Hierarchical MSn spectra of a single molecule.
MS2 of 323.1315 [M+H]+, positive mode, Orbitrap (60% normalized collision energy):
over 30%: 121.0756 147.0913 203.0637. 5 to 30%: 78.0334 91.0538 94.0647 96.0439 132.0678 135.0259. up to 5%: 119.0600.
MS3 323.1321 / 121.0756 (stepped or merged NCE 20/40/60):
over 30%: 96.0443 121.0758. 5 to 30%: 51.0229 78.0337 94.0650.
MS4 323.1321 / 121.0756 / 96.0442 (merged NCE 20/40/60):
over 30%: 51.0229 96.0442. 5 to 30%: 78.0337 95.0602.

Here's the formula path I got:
C18H19N4S+, minus C11H10N2S gives C7H9N2+
- Neutral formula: C18H18N4S
- Give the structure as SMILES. c1ccc(-c2csc(N3CCN(c4ccccn4)CC3)n2)cc1
